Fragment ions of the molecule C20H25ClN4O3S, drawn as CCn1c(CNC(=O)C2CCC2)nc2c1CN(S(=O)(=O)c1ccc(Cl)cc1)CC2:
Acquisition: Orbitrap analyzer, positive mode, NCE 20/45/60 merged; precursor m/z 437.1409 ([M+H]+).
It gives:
162.1025:999[C9H12N3+] 437.1404:477[C20H26ClN4O3S+] 161.0947:186[C9H11N3+] 338.0724:112[C15H17ClN3O2S+] 133.0633:59[C7H7N3+] 326.0726:50[C14H17ClN3O2S+] 146.0711:27[C8H8N3+] 134.0710:21[C7H8N3+]
